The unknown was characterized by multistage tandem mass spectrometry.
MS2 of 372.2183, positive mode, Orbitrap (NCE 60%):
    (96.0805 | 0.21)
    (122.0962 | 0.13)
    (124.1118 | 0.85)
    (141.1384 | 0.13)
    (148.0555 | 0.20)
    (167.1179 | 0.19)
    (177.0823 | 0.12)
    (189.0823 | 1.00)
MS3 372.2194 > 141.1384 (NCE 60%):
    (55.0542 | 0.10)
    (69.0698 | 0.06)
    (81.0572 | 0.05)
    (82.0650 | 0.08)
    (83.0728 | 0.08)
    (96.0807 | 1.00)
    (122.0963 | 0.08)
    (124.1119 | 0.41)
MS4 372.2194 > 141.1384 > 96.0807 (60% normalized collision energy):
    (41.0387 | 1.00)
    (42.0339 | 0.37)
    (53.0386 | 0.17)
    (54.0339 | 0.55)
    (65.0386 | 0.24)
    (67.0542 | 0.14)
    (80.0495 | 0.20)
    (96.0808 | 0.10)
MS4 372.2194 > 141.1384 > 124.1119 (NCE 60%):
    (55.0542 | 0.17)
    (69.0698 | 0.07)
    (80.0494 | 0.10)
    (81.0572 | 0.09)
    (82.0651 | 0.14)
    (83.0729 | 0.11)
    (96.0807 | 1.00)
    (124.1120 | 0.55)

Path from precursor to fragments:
C20H27FN5O+ -(C12H10FN3O)-> C8H17N2+ -(C2H7N)-> C6H10N+
C20H27FN5O+ -(C12H10FN3O)-> C8H17N2+ -(H3N)-> C8H14N+
Adduct	[M+H]+
Formula	C20H26FN5O
Smiles	Cc1nn(-c2ccc(F)cc2)cc1CNC(=O)NC1CCN2CCCCC12
